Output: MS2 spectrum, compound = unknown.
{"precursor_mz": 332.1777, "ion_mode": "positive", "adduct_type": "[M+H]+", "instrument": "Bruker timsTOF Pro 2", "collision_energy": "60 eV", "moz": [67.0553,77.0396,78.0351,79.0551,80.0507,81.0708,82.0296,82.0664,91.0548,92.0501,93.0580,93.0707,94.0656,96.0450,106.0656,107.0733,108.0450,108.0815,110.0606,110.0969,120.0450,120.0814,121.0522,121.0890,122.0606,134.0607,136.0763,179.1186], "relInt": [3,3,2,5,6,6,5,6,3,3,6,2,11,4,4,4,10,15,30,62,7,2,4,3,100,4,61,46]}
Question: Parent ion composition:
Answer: C18H23FN3O2+
Question: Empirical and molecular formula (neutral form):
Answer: C18H22FN3O2
Question: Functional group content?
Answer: amide, tertiary amine, benzene ring, piperidine, aryl fluoride
Question: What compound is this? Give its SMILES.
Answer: Cc1ccc(NC(=O)C(C)N2CCC(c3ncco3)CC2)cc1F
Question: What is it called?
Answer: N-(3-fluoro-4-methylphenyl)-2-[4-(1,3-oxazol-2-yl)piperidin-1-yl]propanamide
